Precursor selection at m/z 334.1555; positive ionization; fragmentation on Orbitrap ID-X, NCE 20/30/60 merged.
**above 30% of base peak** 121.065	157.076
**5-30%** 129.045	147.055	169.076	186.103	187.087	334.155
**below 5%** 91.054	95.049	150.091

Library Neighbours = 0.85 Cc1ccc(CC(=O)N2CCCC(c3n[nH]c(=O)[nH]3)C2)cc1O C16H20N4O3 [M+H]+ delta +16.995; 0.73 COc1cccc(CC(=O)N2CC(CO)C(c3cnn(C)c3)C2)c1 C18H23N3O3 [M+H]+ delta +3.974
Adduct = [M+H]+
Neutral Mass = 333.1477
Formula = C20H19N3O2
Fragments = 186.103 C11H12N3+; 169.076 C11H9N2+; 157.076 C10H9N2+; 129.045 C8H5N2+; 121.065 C8H9O+
Smiles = C1C(c2cnc3ccccc3n2)CN1C(=O)Cc1ccc(OC)cc1
